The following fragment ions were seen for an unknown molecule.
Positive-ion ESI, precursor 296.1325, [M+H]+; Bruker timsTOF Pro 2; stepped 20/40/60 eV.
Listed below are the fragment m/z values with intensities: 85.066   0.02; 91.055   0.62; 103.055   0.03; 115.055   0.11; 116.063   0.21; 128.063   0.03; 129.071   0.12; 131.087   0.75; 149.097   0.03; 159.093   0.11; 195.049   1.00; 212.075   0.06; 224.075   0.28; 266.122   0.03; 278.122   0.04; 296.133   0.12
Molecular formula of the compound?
C15H21NO3S
Compound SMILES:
CC1(CNS(=O)(=O)c2ccc3c(c2)CCCC3)COC1
